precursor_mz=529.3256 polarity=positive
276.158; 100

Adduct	[2M+Na]+
Formula	C14H23NO3
Fragments	276.158 C14H23NNaO3+
Instrument	Bruker timsTOF Pro 2
Collision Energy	20 eV
Ccs	235.1
